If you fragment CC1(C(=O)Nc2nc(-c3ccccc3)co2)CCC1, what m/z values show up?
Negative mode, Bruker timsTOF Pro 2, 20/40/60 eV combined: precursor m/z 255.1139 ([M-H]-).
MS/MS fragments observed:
109.041 2 [C5H5N2O-]
124.040 7
137.072 3 [C7H9N2O-]
158.048 40 [C9H6N2O-]
167.060 4 [C11H7N2-]
171.059 2
183.092 15 [C12H11N2-]
197.029 3
199.084 2
211.125 3 [C14H15N2-]
212.106 3
227.082 44 [C13H11N2O2-]
255.114 100 [C15H15N2O2-]
